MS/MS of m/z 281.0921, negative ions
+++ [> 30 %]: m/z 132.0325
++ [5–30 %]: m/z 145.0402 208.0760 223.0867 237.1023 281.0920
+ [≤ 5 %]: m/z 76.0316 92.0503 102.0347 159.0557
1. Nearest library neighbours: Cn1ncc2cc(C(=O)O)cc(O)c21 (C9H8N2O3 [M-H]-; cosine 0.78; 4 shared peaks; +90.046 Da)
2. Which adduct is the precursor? [M-H]-
3. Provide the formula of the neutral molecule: C16H14N2O3
4. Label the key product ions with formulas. 237.1023 C15H13N2O-, 223.0867 C14H11N2O-, 208.0760 C14H10NO-, 145.0402 C8H5N2O-, 132.0325 C7H4N2O-
5. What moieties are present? carboxylic acid, benzene ring, pyrazole
6. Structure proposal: O=C(O)COc1nn(Cc2ccccc2)c2ccccc12
7. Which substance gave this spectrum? bendazac
8. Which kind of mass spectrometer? Orbitrap ID-X, MSn scans merged into one pseudo-MS2
9. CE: merged NCE 15/20/40/60
